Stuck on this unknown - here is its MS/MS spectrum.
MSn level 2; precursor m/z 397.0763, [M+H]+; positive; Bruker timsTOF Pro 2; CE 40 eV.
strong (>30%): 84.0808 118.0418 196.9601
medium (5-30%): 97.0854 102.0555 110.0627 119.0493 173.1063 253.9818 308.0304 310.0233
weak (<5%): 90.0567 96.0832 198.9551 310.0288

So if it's [M+H]+, the molecule itself is 397.0763 - 1.0073 = 396.0690 Da.
Elemental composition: C17H21BrN2O4, +1.4 ppm, RDBE 8.
Major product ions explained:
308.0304 C14H15BrNO2+, loss of C3H7NO2
253.9818 C10H9BrNO2+, loss of C7H13NO2
196.9601 C8H6BrO+, loss of C9H16N2O3
173.1063 C11H13N2+, loss of C6H9BrO4
119.0493 C8H7O+, loss of C9H15BrN2O3
118.0418 C8H6O+, loss of C9H16BrN2O3
102.0555 C4H8NO2+, loss of C13H14BrNO2
84.0808 C5H10N+, loss of C12H12BrNO4; tetrahydropyridinium (piperidine type)
Identified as CN(CC(=O)O)C1CCN(C(=O)C2COc3ccc(Br)cc32)CC1 (molecular formula C17H21BrN2O4).
Can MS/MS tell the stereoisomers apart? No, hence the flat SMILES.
